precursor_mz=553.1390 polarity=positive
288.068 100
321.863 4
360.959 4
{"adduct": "[2M+Na]+", "formula": "C13H12FNO4", "instrument": "Bruker timsTOF Pro 2", "collision_energy": "40 eV", "ccs": "219.9"}
